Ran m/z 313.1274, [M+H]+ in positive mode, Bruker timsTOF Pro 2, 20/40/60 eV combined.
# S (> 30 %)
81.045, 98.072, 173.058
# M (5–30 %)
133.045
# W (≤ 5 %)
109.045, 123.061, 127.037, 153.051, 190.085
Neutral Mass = 312.1198
Precursor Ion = C14H16F3N4O+
Fragments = 173.058 C9H8F3+, 133.045 C9H6F+, 98.072 C4H8N3+, 81.045 C4H5N2+
Formula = C14H15F3N4O
Rdbe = 8
Groups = urea, benzene ring, pyrazole, trifluoromethyl
Smiles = Cc1cc(C(F)(F)F)ccc1CNC(=O)NCc1cc[nH]n1
